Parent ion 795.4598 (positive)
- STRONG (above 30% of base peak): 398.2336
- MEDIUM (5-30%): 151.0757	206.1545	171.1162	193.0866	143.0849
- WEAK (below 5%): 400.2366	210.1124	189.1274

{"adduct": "[2M+H]+", "formula": "C24H31NO4", "fragments": "398.2336 C24H32NO4+, 206.1545 C13H20NO+, 193.0866 C11H13O3+, 171.1162 C13H15+, 151.0757 C9H11O2+, 143.0849 C11H11+", "smiles": "COc1ccc(CCC(=O)NCC2(c3ccc(C)cc3)CCOCC2)cc1OC", "name": "3-(3,4-dimethoxyphenyl)-N-{[4-(4-methylphenyl)oxan-4-yl]methyl}propanamide", "instrument": "Bruker timsTOF Pro 2", "collision_energy": "stepped 20/40/60 eV", "ccs": "289.7"}
